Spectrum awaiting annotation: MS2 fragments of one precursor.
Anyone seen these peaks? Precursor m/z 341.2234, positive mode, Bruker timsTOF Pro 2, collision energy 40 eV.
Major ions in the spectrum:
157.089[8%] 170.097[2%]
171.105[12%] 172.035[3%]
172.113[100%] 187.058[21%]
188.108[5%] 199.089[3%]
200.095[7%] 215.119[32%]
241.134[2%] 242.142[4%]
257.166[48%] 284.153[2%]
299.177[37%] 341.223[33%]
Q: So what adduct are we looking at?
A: [M+H]+
Q: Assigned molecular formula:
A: C21H28N2O2
Q: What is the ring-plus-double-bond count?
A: 9
Q: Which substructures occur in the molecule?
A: amide, benzene ring, pyridine
Q: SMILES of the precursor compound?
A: CC(C)c1cc(C(=O)N(C(C)C)C2CCOCC2)c2ccccc2n1
